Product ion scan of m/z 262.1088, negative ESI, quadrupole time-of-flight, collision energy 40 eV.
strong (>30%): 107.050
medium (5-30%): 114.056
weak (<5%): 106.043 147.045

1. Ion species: [M-H]-
2. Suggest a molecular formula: C14H17NO4
3. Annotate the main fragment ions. 147.045 C9H7O2-; 114.056 C5H8NO2-; 107.050 C7H7O-; 106.043 C7H6O-
4. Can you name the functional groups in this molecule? carboxylic acid, amide, benzene ring, pyrrolidine
5. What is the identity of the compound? (2R)-1-[2-(2-methylphenoxy)acetyl]pyrrolidine-2-carboxylic acid
6. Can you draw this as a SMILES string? Cc1ccccc1OCC(=O)N1CCCC1C(=O)O
